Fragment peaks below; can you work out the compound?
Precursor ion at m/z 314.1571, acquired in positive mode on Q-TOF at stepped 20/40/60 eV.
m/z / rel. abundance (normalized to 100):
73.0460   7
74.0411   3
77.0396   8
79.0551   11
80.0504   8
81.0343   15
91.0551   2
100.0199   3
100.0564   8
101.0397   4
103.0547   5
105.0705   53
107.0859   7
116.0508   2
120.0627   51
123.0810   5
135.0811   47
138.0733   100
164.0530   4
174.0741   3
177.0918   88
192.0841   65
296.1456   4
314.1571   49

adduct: [M+H]+
neutral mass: 313.1489
precursor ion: C16H22F2NO3+
fragments: 192.0841 C8H12F2NO2+, 138.0733 C5H10F2NO+, 120.0627 C5H8F2N+, 107.0859 C8H11+, 105.0705 C5H10FO+, 103.0547 C8H7+, 100.0564 C5H7FN+, 73.0460 C4H6F+
formula: C16H21F2NO3
rdbe: 6
groups: amide, alcohol, benzene ring, pyrrolidine
smiles: Cc1cccc(OCCC(=O)N2CC(F)(F)CC2CO)c1C
name: 1-[4,4-difluoro-2-(hydroxymethyl)pyrrolidin-1-yl]-3-(2,3-dimethylphenoxy)propan-1-one
